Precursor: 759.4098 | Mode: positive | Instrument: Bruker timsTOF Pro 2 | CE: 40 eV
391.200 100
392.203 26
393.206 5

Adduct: [2M+Na]+
Formula: C22H28N2O3
Fragments: 391.200 C22H28N2NaO3+
